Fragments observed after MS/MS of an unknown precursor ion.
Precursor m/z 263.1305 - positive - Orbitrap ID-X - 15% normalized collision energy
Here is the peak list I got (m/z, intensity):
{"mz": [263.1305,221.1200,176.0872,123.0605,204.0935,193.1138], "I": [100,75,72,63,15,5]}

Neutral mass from [M+H]+: 263.1305 - 1.0073 = 262.1232 Da.
6 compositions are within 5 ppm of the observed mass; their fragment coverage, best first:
C13H15FN4O +0.9 ppm, 100%
C10H16F2N4O2 -3.5 ppm, 59%
C5H17ClF2N8 -0.2 ppm, 27%
C15H19ClN2 -1.7 ppm, 0%
Assigned: C13H15FN4O; ppm error +0.9; rings + double bonds 8.
Subformula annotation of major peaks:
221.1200 C11H14FN4+, loss of ketene (C2H2O)
204.0935 C11H11FN3+, loss of C2H5NO
123.0605 C8H8F+, loss of C5H8N4O
Conclusion: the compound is CC(=O)NCc1cn(Cc2cc(C)ccc2F)nn1, formula C13H15FN4O.
